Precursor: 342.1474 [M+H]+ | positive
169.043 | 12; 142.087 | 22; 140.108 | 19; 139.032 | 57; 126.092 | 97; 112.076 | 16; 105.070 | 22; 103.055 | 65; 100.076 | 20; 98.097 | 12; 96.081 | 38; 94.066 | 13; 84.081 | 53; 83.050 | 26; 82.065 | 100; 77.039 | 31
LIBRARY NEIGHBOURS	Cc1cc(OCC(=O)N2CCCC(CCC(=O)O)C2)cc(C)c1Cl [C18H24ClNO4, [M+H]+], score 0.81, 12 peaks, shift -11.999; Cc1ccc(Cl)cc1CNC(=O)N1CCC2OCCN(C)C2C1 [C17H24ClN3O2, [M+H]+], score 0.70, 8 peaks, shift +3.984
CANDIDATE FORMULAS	C17H24ClNO4 (+2.2 ppm), C12H21F6NO3 (-7.2 ppm), C18H19N3O4 (+7.5 ppm); 54 CHNOPSFCl formulas within 10 ppm
FORMULA	C17H24ClNO4
NAME	2-(4-chloro-3,5-dimethylphenoxy)-1-[3-(hydroxymethyl)-3-(methoxymethyl)pyrrolidin-1-yl]ethan-1-one
SMILES	COCC1(CO)CCN(C(=O)COc2cc(C)c(Cl)c(C)c2)C1
INSTRUMENT	Bruker timsTOF Pro 2
COLLISION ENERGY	60 eV
CCS	187.1
